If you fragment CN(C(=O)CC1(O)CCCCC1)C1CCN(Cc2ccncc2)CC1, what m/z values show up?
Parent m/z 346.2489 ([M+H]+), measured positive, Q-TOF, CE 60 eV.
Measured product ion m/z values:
# m/z, Height, ion
80.049, 11, C5H6N+
92.050, 100, C6H6N+
95.086, 17, C7H11+
106.065, 17, C7H8N+
119.060, 13, C7H7N2+
121.076, 21, C7H9N2+
147.099, 19, 
175.123, 46, C11H15N2+
